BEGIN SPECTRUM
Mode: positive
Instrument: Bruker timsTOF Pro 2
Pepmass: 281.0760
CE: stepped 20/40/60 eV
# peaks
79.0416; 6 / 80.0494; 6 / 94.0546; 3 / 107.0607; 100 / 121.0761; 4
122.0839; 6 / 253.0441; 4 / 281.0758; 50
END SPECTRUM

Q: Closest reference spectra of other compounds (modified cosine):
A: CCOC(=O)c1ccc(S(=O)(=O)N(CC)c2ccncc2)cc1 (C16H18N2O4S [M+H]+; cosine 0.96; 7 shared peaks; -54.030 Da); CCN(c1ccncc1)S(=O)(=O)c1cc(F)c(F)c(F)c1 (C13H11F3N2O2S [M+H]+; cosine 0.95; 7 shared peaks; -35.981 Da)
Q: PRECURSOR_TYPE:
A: [M+H]+
Q: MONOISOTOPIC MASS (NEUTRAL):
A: 280.0682
Q: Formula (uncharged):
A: C13H13FN2O2S
Q: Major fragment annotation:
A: 253.0441 C11H10FN2O2S+; 122.0839 C7H10N2+; 107.0607 C6H7N2+; 80.0494 C5H6N+; 79.0416 C5H5N+
Q: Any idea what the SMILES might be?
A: CCN(c1ccncc1)S(=O)(=O)c1ccccc1F
